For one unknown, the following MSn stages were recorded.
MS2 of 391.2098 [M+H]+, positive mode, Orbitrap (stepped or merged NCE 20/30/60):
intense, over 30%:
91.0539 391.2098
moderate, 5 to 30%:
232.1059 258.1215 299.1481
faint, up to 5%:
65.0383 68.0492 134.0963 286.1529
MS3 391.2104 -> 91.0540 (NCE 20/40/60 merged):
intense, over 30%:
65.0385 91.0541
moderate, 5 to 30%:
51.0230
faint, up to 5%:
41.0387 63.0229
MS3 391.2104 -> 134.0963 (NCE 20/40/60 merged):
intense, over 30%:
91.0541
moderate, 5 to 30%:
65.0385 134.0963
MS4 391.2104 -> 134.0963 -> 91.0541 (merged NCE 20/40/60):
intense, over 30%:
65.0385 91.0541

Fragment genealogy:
C21H26F3N4+ -(C14H19F3N4)-> C7H7+
C21H26F3N4+ -(C12H14F3N3)-> C9H12N+ -(C2H5N)-> C7H7+
1. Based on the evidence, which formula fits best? C21H25F3N4
2. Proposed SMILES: FC(F)(F)c1nc(N2CCN(Cc3ccccc3)CC2)nc2c1CCCCC2
